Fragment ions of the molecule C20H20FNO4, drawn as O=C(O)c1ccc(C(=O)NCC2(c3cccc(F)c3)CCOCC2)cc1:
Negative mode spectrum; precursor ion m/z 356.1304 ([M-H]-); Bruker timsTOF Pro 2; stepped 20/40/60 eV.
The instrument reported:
ABUNDANT (>30%): 312.1414, 356.1294 | LESS ABUNDANT (5-30%): 179.0874, 292.1319 | LOW ABUNDANCE (<5%): 177.0678
